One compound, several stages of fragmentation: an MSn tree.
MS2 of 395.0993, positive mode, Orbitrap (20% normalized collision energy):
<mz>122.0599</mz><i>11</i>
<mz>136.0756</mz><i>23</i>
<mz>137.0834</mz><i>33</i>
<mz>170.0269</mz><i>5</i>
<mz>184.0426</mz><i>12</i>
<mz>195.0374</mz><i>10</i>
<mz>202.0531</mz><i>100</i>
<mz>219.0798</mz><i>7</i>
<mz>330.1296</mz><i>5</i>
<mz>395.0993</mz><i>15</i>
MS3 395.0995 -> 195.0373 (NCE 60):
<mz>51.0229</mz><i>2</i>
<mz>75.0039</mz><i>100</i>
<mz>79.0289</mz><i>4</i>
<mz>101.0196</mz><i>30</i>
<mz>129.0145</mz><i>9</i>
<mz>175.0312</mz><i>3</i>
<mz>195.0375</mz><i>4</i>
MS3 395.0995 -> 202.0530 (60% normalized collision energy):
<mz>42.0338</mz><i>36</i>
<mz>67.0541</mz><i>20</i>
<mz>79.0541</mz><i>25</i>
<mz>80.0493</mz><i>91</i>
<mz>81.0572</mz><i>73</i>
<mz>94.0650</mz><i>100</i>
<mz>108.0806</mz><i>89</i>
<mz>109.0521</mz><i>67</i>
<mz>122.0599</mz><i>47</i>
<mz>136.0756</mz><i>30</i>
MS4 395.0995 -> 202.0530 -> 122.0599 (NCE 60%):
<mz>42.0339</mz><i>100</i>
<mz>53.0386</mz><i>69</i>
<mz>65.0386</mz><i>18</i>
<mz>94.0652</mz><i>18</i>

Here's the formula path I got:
C14H18F3N4O4S+ -(C6H6F3N3O)-> C8H12NO3S+ -(CH4O2S)-> C7H8NO+
- By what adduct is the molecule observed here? [M+H]+
- Which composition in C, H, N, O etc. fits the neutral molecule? C14H17F3N4O4S
- Give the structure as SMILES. C(F)(F)(F)c1[nH]nc(C(=O)N2CC3(C2)C(C(=O)NC)CCS3(=O)=O)c1C
